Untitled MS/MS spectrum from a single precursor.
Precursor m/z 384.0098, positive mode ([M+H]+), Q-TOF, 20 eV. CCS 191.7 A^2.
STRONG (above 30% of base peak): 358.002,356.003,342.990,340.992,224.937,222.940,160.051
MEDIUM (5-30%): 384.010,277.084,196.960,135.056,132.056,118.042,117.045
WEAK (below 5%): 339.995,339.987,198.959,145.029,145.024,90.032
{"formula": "C16H10BrN5O2", "smiles": "n1nnc(-c2cccc(NC(=O)c3cc4cc(Br)ccc4o3)c2)[nH]1"}
